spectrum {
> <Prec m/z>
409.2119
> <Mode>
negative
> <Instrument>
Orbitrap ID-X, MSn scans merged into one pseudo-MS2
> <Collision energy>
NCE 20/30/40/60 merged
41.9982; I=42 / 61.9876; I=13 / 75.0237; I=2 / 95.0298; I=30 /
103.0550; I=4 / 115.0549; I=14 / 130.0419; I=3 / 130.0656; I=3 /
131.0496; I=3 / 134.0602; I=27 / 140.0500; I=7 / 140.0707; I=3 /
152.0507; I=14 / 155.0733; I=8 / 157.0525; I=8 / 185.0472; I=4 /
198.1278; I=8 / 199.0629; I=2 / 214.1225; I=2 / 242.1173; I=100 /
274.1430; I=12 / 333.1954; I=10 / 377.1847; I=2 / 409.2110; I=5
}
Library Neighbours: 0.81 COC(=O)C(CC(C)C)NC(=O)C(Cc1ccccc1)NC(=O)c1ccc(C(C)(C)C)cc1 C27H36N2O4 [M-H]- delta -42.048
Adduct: [M-H]-
Neutral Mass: 410.2206
Formula: C24H30N2O4
Fragments: 274.1430 C16H20NO3-, 242.1173 C15H16NO2-, 134.0602 C8H8NO-, 115.0549 C9H7-, 41.9982 CNO-
Smiles: COC(=O)C(CC(C)C)NC(=O)C(Cc1ccccc1)NC(=O)c1ccc(C)cc1
